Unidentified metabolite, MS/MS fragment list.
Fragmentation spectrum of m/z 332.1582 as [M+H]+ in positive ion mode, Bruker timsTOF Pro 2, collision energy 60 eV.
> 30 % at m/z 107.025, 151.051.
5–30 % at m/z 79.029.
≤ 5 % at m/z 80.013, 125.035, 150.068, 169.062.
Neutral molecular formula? C15H20F3N3O2. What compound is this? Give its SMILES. O=C(NCC1CCCC(C(F)(F)F)C1)c1cn2c(n1)COCC2. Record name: N-{[3-(trifluoromethyl)cyclohexyl]methyl}-5H,6H,8H-imidazo[2,1-c][1,4]oxazine-2-carboxamide.
